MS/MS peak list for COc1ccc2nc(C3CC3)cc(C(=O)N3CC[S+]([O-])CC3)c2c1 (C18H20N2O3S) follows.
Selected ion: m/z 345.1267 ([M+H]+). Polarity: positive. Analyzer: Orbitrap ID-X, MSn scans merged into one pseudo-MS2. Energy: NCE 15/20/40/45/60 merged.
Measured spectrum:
big peaks, over 30%: 345.1267 [C18H21N2O3S+]; 239.1182 [C15H15N2O+]
mid-size peaks, 5 to 30%: 214.1230; 199.0994 [C13H13NO+]; 171.1044 [C12H13N+]; 317.1322 [C17H21N2O2S+]; 224.0946 [C14H12N2O+]; 183.1046; 226.1231; 212.1074; 213.1152; 244.0970; 267.1496 [C17H19N2O+]; 224.1076
small peaks, up to 5%: 225.1026 [C14H13N2O+]; 198.0915 [C13H12NO+]
